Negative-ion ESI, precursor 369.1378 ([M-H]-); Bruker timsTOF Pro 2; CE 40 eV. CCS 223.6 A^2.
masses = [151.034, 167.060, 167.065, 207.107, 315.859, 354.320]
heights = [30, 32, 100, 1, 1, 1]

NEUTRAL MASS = 370.1448
FORMULA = C21H23ClN2O2
FRAGMENTS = 167.065 C10H12Cl-, 151.034 C9H8Cl-
SMILES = CC(=O)N1CCc2cc(NC(=O)C(c3ccc(Cl)cc3)C(C)C)ccc21
